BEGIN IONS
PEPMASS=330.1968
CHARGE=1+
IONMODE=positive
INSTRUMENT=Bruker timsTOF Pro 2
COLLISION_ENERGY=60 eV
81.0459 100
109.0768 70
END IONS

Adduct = [M+H]+
Candidate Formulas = C12H21F2N9 (+2.2 ppm), C19H24FN3O (-2.5 ppm), C14H27N5O2S (+3.0 ppm), C11H26ClF2N7 (-3.4 ppm); 24 CHNOPSFCl formulas within 10 ppm
Formula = C14H27N5O2S
Smiles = CCn1cc(CN2CCCN(S(=O)(=O)NC(C)C)CC2)cn1
